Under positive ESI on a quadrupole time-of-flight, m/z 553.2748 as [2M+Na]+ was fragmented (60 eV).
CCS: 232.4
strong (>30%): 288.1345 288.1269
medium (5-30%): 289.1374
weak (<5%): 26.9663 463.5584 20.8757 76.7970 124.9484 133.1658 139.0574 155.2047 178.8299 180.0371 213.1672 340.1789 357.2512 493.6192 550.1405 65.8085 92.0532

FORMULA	C13H19N3O3
SMILES	CN(C)c1ncccc1N(C)C(=O)C1COCCO1
